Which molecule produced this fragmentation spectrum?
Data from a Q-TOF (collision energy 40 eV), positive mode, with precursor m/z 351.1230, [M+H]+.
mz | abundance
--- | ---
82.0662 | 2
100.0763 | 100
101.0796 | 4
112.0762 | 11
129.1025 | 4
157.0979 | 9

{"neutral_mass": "350.1146", "precursor_ion": "C16H20ClN4O3+", "fragments": "157.0979 C7H13N2O2+; 129.1025 C6H13N2O+; 112.0762 C6H10NO+; 100.0763 C5H10NO+", "diagnostic_ions": "100.0763 = methylene-morpholinium", "formula": "C16H19ClN4O3", "rdbe": "9", "groups": "amide, tertiary amine, benzene ring, morpholine, aryl chloride", "smiles": "CC1OCCN(CCc2nc(-c3cccc(Cl)c3)no2)C1C(N)=O"}
